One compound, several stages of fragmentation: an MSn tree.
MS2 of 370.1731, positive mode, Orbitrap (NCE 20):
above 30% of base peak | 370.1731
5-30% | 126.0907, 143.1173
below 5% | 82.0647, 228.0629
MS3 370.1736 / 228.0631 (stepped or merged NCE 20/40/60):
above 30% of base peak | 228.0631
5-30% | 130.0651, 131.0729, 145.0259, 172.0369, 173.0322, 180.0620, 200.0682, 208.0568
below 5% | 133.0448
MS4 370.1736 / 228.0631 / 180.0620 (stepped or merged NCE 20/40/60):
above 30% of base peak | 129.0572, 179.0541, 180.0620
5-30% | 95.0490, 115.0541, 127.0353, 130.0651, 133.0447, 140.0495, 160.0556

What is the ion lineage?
C18H23F3N3O2+, minus C7H14N2O gives C11H9F3NO+, minus CHFO gives C10H8F2N+
Q: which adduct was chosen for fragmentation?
[M+H]+
Suggest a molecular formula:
C18H22F3N3O2
Structure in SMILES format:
O=C(CCC1CCNC1)NC1CC(=O)N(c2cccc(C(F)(F)F)c2)C1
